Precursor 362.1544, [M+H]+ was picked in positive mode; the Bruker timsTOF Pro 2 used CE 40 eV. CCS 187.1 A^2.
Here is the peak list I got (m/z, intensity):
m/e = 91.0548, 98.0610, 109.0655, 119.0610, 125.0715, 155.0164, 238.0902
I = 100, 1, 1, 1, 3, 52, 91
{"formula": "C18H23N3O3S", "smiles": "Cc1cccc(S(=O)(=O)N2CCCCC2c2nnc(C3CCC3)o2)c1"}
